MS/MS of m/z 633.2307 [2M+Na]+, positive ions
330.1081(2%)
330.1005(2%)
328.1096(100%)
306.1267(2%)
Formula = C15H19N3O2S
Instrument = Bruker timsTOF Pro 2
Collision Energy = stepped 20/40/60 eV
Ccs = 239.9
